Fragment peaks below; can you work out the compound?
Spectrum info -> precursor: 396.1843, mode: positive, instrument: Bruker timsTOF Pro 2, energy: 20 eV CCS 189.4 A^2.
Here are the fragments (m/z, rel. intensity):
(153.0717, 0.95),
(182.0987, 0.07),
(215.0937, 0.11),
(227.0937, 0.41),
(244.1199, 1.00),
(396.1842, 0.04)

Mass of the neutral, [M+H]+ basis: 396.1843 - 1.0073 = 395.1770 Da
Candidates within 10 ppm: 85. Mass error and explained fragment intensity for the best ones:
C18H23F2N5O3 +0.3 ppm, 100%
C15H28Cl2FN7 +0.7 ppm, 100%
C14H28F3NO8 +0.8 ppm, 100%
C16H25F4N5S +0.9 ppm, 100%
C21H22FN5O2 +3.2 ppm, 100%
Fragment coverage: C21H22FN5O2 equals C18H23F2N5O3. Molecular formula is C21H22FN5O2 (+3.2 ppm, RDBE 13).
Subformula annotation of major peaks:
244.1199 C12H14N5O+, loss of C9H9FO
182.0987 C10H13FNO+, loss of C11H10N4O
153.0717 C9H10FO+, loss of C12H13N5O
Substructure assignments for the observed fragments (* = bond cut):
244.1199 *NCc1nnc2n(CC)c(=O)c3ccccc3n12
182.0987 *CNC(C)c1c(F)cccc1OC
153.0717 *C(C)c1c(F)cccc1OC
Assigned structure CCn1c(=O)c2ccccc2n2c(CNC(C)c3c(F)cccc3OC)nnc12; molecular formula C21H22FN5O2.
